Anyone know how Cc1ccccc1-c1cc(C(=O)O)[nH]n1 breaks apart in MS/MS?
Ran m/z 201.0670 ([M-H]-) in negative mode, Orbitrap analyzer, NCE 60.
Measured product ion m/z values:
++ (5–30 %): 65.0140 [C3HN2-]; 116.0501 | +++ (> 30 %): 40.0188
